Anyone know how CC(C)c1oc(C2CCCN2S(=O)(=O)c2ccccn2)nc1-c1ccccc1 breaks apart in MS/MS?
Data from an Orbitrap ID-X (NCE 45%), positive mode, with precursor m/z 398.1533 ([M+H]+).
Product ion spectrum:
add_peak(96.0444, 7)
add_peak(128.0165, 12)
add_peak(143.0857, 12)
add_peak(147.0918, 11) [C9H11N2+]
add_peak(160.1122, 16) [C11H14N+]
add_peak(212.1439, 7) [C15H18N+]
add_peak(240.1388, 100) [C16H18NO+]
add_peak(255.1498, 21) [C16H19N2O+]
